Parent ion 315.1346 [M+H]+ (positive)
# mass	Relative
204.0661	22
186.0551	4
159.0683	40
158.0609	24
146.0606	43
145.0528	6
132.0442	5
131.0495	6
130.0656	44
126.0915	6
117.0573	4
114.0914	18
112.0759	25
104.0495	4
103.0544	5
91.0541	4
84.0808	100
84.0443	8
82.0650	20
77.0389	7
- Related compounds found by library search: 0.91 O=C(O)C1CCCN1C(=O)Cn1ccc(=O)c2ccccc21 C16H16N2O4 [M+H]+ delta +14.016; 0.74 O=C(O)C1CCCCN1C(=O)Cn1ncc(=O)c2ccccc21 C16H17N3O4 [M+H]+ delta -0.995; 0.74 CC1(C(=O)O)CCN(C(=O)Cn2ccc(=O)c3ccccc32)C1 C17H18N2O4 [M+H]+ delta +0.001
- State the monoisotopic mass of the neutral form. 314.1267
- Possible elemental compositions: C10H24ClN4O3P (-0.4 ppm), C9H20ClFN6O3 (+1.2 ppm), C17H18N2O4 (+2.1 ppm); 48 CHNOPSFCl formulas within 10 ppm
- Formula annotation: C17H18N2O4
- Assigned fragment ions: 159.0683 C10H9NO+; 158.0609 C10H8NO+; 146.0606 C9H8NO+; 130.0656 C9H8N+; 114.0914 C6H12NO+; 112.0759 C6H10NO+; 84.0808 C5H10N+; 82.0650 C5H8N+
- Enter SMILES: C1(C(=O)O)CCCCN1C(=O)Cn1ccc(=O)c2ccccc21
- Which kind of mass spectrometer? Bruker timsTOF Pro 2
- Energy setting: 60 eV
- Collision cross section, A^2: 170.9
